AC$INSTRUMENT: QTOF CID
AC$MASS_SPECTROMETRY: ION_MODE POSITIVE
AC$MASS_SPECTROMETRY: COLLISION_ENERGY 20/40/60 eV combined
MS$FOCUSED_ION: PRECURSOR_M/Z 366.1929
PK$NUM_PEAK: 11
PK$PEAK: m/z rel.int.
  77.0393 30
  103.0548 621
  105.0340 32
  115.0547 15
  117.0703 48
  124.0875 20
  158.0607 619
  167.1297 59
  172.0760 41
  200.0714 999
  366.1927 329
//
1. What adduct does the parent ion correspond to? [M+H]+
2. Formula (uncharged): C20H23N5O2
3. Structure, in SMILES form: Cn1cc(N2CCN(C(=O)CCc3ncc(-c4ccccc4)o3)CC2)cn1
